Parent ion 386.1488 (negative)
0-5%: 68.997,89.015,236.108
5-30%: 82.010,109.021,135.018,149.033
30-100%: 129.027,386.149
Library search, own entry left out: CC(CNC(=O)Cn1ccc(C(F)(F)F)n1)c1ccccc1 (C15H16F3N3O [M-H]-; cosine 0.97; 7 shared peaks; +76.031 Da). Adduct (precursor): [M-H]-. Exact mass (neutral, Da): 387.1558. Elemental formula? C21H20F3N3O. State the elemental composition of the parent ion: C21H19F3N3O-. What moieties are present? amide, benzene ring, pyrazole, trifluoromethyl. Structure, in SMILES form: O=C(Cn1ccc(C(F)(F)F)n1)NCCC(c1ccccc1)c1ccccc1. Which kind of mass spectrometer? Bruker timsTOF Pro 2. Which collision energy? 20/40/60 eV combined. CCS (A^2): 195.8.
